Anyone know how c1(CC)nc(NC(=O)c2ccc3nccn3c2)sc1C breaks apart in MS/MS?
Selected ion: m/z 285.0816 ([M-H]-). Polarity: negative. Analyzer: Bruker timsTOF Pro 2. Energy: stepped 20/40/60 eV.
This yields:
{"mz_array": [91.031,117.046,142.041,185.047,242.076,258.071,285.082], "intensity_array": [0.04,0.34,0.27,0.58,0.08,0.03,1.00], "annotation": ["","C7H5N2-","C8H4N3-","","","","C14H13N4OS-"]}
Ion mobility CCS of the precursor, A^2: 170.7
